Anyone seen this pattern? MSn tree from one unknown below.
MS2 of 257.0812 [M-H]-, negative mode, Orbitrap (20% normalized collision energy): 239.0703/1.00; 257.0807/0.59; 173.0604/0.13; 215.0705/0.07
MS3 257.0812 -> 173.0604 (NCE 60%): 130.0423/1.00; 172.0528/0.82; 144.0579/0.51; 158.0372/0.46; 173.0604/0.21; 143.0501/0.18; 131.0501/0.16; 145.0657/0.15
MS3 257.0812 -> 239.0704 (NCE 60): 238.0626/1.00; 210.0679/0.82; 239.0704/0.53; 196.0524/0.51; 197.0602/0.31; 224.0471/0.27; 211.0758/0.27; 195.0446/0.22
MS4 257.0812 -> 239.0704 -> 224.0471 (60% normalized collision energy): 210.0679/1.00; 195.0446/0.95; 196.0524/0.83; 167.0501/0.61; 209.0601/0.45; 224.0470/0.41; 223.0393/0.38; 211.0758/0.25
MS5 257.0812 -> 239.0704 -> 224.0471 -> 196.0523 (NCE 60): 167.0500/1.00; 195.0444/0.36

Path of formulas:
C15H13O4- -(C4H4O2)-> C11H9O2-
C15H13O4- -(H2O)-> C15H11O3- -(CH3)-> C14H8O3- -(CO)-> C13H8O2-
1. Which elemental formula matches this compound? C15H14O4
2. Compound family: Naphthols and derivatives
3. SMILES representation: CC(=O)c1c(O)cc2cccc3c2c1CC(C)(O)O3
4. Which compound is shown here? Beijinchrome D
5. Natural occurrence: Nocardia beijingensis
